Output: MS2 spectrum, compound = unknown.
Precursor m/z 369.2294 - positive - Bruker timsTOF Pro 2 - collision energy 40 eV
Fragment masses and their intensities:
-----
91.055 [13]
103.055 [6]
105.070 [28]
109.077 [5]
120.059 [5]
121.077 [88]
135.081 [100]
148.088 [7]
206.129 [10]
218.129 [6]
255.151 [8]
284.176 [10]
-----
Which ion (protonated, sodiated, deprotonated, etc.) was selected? [M+H]+
From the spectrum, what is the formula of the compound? C21H28N4O2
Any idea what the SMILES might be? COCc1ccc(CN2CC(NC(=O)C3CC3)C(c3nccn3C)C2)cc1
